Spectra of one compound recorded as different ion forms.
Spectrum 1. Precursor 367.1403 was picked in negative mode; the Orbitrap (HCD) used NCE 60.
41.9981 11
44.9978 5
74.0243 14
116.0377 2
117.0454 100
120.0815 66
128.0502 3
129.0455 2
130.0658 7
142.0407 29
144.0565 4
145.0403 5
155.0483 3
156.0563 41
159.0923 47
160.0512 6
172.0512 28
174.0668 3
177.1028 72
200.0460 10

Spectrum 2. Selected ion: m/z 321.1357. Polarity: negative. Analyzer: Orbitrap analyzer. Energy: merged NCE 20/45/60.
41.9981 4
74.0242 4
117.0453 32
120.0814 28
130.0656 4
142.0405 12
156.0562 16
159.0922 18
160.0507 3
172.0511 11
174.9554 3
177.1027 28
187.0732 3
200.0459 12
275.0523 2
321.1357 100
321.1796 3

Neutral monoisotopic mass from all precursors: 322.1421 from 367.1403 as [M+HCOO]-, 322.1430 from 321.1357 as [M-H]-.
formula: C18H18N4O2
fragments: from the [M+HCOO]- precursor, 177.1028 C10H13N2O-, 159.0923 C10H11N2-, 156.0563 C9H6N3-, 120.0815 C8H10N-, 117.0454 C7H5N2-
name: N-(2,6-dimethylphenyl)-2-[(1H-indazol-5-yl)formamido]acetamide
smiles: Cc1cccc(C)c1NC(=O)CNC(=O)c1ccc2[nH]ncc2c1
